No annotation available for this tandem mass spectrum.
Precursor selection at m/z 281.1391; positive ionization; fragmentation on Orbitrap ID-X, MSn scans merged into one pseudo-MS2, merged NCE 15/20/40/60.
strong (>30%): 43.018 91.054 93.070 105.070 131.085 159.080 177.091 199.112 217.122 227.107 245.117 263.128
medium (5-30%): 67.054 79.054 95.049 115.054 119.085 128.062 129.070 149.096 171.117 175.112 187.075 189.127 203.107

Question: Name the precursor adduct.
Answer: [M+H]+
Question: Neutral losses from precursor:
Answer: H2O (water) to 263.128, H4O2 (two waters) to 245.117
Question: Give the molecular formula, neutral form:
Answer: C15H20O5
Question: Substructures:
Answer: lactone
Question: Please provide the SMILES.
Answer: C=C1C(=O)OC2OC3(C)CCC4C(C)CCC1C24OO3
Question: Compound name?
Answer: Artemisitene
Question: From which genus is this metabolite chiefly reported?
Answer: Artemisia
